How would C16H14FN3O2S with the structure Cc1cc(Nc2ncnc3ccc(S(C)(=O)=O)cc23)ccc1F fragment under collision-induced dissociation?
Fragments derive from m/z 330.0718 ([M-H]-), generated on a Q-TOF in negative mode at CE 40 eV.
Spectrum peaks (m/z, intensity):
(251.087,100)
(250.079,29)
(330.071,8)
(230.072,7)
CCS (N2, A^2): 178.6
